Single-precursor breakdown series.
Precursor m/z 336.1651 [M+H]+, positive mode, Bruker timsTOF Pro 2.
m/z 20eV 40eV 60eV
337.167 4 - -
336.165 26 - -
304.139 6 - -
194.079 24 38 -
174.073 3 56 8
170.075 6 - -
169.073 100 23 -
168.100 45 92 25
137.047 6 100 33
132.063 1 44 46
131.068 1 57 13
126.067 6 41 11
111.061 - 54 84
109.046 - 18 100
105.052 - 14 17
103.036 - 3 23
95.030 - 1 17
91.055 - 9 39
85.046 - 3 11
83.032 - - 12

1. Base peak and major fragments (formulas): 194.079 C8H11F3NO+, 169.073 C6H9N4O2+, 168.100 C7H13F3N+, 132.063 C6H8F2N+, 131.068 C7H9F2+, 105.052 C5H7F2+, 103.036 C5H5F2+, 85.046 C5H6F+
2. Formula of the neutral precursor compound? C13H20F3N5O2
3. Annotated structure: COCc1nnc(CNC(=O)N2CCCC(C(F)(F)F)C2C)[nH]1
